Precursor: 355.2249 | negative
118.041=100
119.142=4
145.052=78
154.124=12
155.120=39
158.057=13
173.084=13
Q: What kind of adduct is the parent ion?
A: [M-H]-
Q: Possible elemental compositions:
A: C19H28N6O (-0.8 ppm), C24H30F2 (+1.7 ppm), C13H33ClN6O3 (+5.4 ppm), C18H35ClF2O2 (+7.9 ppm), C23H32O3 (-8.3 ppm); 28 CHNOPSFCl formulas within 10 ppm
Q: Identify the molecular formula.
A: C19H28N6O
Q: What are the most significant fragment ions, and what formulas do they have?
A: 155.120 C8H15N2O-, 145.052 C7H5N4-, 118.041 C6H4N3-
Q: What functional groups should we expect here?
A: amide; tertiary amine; nitrile; pyrrolidine
Q: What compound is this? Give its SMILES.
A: CN1CCCC1CCC(=O)NC1CC(Nc2cnc(C#N)cn2)C1(C)C
Q: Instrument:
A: Bruker timsTOF Pro 2
Q: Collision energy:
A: 40 eV
Q: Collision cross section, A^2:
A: 203.3
